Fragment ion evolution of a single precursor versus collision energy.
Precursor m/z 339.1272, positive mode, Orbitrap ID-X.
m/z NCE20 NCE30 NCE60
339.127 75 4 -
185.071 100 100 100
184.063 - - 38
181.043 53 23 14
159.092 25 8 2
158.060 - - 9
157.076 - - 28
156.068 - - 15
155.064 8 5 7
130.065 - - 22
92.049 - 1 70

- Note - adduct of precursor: [M+H]+
- Deduce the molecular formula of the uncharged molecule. C18H18N4OS
- Tentative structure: O=C(Nc1nc2c(s1)CCCC2)c1cccn1Cc1ccncc1
